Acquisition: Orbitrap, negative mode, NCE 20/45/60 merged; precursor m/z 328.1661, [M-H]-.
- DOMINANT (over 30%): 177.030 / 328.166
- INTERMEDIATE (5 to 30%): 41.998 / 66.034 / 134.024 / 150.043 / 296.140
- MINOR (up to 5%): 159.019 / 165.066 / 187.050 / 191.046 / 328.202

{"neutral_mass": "329.1739", "precursor_ion": "C18H22N3O3-", "fragments": "296.140 C17H18N3O2-; 177.030 C8H5N2O3-; 159.019 C8H3N2O2-; 150.043 C7H6N2O2-; 134.024 C7H4NO2-; 66.034 C4H4N-; 41.998 CNO-", "neutral_losses": "CH4O (methanol) to 296.140", "diagnostic_ions": "41.998 = cyanate", "formula": "C18H23N3O3", "rdbe": "9", "groups": "amide, methoxy, benzene ring", "smiles": "COc1ccc(C(N)=O)cc1NC(=O)C(CC(C)C)n1cccc1"}
